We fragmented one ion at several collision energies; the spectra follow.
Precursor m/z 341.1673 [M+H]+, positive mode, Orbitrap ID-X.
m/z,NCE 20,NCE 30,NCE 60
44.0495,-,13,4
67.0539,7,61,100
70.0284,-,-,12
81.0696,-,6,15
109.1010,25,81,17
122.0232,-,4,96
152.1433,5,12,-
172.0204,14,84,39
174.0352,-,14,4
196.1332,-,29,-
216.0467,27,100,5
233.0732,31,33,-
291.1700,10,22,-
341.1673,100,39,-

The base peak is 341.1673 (C17H23F2N2O3+) when the collision energy is low and 67.0539 (C5H7+) when it is high.
fragments: 291.1700 C16H23N2O3+, 233.0732 C9H11F2N2O3+, 216.0467 C9H8F2NO3+, 196.1332 C11H18NO2+, 172.0204 C7H4F2NO2+, 152.1433 C10H18N+, 122.0232 C6H4NO2+, 109.1010 C8H13+
formula: C17H22F2N2O3
smiles: O1CCN(C(=O)c2ccc(OC(F)F)nc2)CC12CCCCCC2
